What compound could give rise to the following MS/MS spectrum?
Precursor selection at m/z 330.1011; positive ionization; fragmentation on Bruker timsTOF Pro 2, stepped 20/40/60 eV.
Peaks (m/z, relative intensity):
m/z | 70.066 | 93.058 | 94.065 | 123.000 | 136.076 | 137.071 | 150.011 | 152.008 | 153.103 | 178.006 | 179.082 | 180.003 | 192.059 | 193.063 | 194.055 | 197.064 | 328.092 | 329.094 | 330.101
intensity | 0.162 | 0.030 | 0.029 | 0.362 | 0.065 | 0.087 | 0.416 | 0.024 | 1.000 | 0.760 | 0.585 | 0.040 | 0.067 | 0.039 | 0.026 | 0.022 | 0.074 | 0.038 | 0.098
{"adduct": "[M+H]+", "formula": "C17H16ClN3O2", "smiles": "Cc1cc(C2CCCN2C(=O)c2[nH]c3ccccc3c2Cl)no1"}
